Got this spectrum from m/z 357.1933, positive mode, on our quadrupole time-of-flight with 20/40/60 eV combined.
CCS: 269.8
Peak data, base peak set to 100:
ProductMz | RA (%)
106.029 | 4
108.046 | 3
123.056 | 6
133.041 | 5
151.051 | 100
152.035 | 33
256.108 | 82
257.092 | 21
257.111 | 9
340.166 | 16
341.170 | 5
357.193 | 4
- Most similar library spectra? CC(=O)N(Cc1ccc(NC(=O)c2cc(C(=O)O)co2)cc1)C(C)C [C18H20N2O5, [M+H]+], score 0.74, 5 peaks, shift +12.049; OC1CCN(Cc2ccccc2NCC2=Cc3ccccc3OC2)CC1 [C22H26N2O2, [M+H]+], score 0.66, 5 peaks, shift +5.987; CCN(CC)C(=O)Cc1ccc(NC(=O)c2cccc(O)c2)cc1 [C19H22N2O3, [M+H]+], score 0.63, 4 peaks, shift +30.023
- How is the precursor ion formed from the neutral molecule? [M+H]+
- Neutral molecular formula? C19H24N4O3
- formula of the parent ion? C19H25N4O3+
- Which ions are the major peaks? 340.166 C19H22N3O3+; 256.108 C14H14N3O2+; 151.051 C7H7N2O2+
- What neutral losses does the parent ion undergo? H3N (ammonia) to 340.166
- Any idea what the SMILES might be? CC(=O)N(Cc1ccc(NC(=O)c2cc(C(N)=O)cn2C)cc1)C(C)C
- Compound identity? 1-methyl-N2-(4-{[N-(propan-2-yl)acetamido]methyl}phenyl)-1H-pyrrole-2,4-dicarboxamide
